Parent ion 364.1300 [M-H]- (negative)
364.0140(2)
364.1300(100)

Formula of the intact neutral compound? C20H19N3O4
How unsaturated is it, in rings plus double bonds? 13
Instrument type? Orbitrap ID-X
Collision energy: NCE 20
